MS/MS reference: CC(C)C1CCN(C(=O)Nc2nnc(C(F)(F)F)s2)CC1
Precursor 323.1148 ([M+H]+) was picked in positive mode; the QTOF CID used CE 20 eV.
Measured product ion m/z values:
mz,intensity,formula
112.0767,3,C6H10NO+
112.1128,2,C7H14N+
128.1441,9,C8H18N+
154.1235,100,C9H16NO+
195.9790,4,C4HF3N3OS+
323.1151,20,C12H18F3N4OS+
